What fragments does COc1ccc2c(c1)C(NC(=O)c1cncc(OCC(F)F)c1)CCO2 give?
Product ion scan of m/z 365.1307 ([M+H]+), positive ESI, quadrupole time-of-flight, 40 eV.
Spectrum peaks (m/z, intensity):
138.044;0.06|139.051;0.05|158.043;0.02 <C7H6F2NO+>|160.058;0.05 <C7H8F2NO+>|163.076;0.03|203.064;1.00 <C8H9F2N2O2+>
